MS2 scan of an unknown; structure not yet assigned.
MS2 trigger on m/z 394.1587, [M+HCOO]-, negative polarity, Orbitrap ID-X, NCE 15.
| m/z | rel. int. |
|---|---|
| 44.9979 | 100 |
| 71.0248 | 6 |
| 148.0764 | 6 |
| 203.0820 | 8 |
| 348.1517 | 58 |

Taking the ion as [M+HCOO]-, the neutral mass is 394.1587 - 44.9982 = 349.1605 Da.
26 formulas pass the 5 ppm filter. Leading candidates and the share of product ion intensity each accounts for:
C13H27N5O2S2 -0.3 ppm, 100%
C18H21F2N3O2 +0.9 ppm, 100%
C13H22ClF2N7 +3.3 ppm, 100%
Spectrum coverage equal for C18H21F2N3O2 and C13H27N5O2S2. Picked C18H21F2N3O2, +0.9 ppm, RDBE 9.
Top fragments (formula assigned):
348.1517 C18H20F2N3O2-, loss of formic acid from the adduct (CH2O2)
203.0820 C11H11N2O2-, loss of C8H11F2NO2
148.0764 C9H10NO-, loss of C10H12F2N2O3
71.0248 C2H3N2O-, loss of C17H19F2NO3
Observed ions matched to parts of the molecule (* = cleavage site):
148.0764 *NC(=O)CCc1ccccc1
71.0248 *c1noc(*)n1
The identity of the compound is O=C(CCc1ccccc1)NCc1nc(C2CCC(F)(F)CC2)no1, formula C18H21F2N3O2.
